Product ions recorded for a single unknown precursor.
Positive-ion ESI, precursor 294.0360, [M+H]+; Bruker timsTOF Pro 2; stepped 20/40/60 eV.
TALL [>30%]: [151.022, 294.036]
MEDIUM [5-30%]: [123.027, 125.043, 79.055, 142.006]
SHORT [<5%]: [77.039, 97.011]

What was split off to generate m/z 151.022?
C6H6ClNO
Which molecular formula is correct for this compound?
C14H12ClNO2S
Structure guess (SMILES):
O=C(Nc1ccc(O)c(Cl)c1)c1cc2c(s1)CCC2
